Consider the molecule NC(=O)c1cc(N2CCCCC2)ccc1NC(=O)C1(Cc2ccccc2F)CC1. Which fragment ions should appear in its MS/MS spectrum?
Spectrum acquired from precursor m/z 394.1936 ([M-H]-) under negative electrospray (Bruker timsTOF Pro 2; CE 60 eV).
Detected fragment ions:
     Ion m/z        Abund
    117.0452           14
    131.0486           22
    132.0688           41
    141.0456           19
    156.0564           24
    157.0622          100
    172.0763           40
    199.0742           24
    200.1192           62
    224.0837           42
    268.1456           18
    312.1140           24
Collision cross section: 205.3
